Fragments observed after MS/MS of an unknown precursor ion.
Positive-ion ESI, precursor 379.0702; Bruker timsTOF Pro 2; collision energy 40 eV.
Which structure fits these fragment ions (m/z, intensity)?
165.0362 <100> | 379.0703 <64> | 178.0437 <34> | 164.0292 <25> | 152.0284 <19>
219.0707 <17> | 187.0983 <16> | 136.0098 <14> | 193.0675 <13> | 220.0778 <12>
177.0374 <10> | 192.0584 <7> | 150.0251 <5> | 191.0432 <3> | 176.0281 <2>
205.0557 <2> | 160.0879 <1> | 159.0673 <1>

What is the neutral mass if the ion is [M+H]+? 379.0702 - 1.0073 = 378.0629 Da.
Of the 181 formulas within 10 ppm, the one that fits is C16H15FN4O2S2 (+2.3 ppm, RDBE 11).
Major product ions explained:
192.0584 C9H10N3S+, loss of C7H6FNO2S
178.0437 C8H8N3S+, loss of C8H8FNO2S
Which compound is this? 1-(4-fluorobenzenesulfonyl)-4-{thieno[3,2-d]pyrimidin-4-yl}piperazine, C16H15FN4O2S2, SMILES O=S(=O)(c1ccc(F)cc1)N1CCN(c2ncnc3ccsc23)CC1.
